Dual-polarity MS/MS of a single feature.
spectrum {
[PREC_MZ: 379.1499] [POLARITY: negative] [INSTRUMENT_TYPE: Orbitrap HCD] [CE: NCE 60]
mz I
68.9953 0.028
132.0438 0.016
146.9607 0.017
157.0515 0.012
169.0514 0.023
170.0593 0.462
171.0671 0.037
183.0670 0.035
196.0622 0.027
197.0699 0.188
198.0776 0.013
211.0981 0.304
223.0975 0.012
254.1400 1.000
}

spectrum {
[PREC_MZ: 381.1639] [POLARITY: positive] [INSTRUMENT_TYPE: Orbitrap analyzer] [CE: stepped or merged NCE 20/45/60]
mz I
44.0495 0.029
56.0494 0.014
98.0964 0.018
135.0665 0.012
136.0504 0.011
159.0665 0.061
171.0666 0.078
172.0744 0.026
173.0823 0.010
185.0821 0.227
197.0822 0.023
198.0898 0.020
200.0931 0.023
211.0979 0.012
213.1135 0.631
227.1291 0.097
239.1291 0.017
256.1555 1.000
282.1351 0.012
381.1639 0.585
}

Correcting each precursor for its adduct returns 380.1572 from 379.1499 as [M-H]-, 380.1566 from 381.1639 as [M+H]+.
formula	C17H19F3N6O
fragments	from the [M-H]- precursor, 254.1400 C14H16N5-; 211.0981 C12H11N4-; 197.0699 C10H7N5-; 171.0671 C9H7N4-; 170.0593 C9H6N4-
name	Upadacitinib
smiles	CCC1CN(C(=O)NCC(F)(F)F)CC1c1cnc2cnc3[nH]ccc3n12
